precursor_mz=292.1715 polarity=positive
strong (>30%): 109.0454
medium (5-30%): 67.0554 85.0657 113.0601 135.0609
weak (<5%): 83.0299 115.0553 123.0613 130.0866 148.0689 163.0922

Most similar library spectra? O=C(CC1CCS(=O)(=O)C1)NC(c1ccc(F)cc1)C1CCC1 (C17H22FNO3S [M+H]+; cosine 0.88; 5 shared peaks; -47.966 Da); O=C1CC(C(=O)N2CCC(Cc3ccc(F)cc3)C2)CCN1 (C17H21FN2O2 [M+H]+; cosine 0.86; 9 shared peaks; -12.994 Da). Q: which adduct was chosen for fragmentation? [M+H]+. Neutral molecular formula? C17H22FNO2. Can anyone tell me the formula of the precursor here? C17H23FNO2+. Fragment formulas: 163.0922 C11H12F+, 135.0609 C9H8F+, 113.0601 C6H9O2+, 109.0454 C7H6F+, 85.0657 C5H9O+, 67.0554 C5H7+. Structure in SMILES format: O=C(NC1(Cc2cccc(F)c2)CCC1)C1CCOCC1. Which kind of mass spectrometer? Bruker timsTOF Pro 2. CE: 40 eV. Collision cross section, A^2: 165.3.
